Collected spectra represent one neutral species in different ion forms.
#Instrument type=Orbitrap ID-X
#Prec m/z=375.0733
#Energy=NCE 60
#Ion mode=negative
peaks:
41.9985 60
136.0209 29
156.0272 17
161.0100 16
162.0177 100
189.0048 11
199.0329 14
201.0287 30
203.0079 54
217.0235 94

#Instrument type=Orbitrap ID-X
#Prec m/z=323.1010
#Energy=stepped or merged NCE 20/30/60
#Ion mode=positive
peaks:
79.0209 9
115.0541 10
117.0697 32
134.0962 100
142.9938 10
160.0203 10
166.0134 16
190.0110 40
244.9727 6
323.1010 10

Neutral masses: 340.1039 from 375.0733 as [M+Cl]-; 340.1043 from 323.1010 as [M+H-H2O]+.
FORMULA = C16H15F3N2O3
FRAGMENTS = from the [M+H-H2O]+ precursor, 190.0110 C7H3F3NO2+; 134.0962 C9H12N+; 117.0697 C9H9+; 115.0541 C9H7+
SMILES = CC(O)(CNC(=O)c1c[nH]c(=O)c(C(F)(F)F)c1)c1ccccc1
